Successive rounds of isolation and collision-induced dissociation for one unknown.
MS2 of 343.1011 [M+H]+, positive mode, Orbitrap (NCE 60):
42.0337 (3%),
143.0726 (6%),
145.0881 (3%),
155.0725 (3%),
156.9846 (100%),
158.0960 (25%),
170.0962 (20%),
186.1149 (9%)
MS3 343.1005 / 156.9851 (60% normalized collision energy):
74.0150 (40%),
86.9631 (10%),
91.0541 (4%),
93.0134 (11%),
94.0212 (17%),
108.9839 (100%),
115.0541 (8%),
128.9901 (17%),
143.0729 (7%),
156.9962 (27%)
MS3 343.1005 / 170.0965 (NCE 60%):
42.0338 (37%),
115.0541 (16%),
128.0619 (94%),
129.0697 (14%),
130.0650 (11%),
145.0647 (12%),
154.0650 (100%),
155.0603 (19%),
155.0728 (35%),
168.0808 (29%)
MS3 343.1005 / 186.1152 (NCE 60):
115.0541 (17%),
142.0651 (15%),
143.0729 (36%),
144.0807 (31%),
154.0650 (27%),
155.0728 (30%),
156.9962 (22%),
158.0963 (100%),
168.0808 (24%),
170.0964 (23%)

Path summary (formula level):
C19H17ClFN2O+, minus C12H14N2 gives C7H3ClFO+
C19H17ClFN2O+, minus C7H5ClFNO gives C12H12N+
C19H17ClFN2O+, minus C7H3ClFO gives C12H14N2+
Q: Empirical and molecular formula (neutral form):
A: C19H16ClFN2O
Q: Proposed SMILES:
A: Cn1cc2c3c(cccc31)CN(C(=O)c1cc(F)ccc1Cl)CC2
Q: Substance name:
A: (2-CHLORO-5-FLUOROPHENYL)(1-METHYL-1,3,4,6-TETRAHYDRO-5H-AZEPINO[5,4,3-CD]INDOL-5-YL)METHANONE
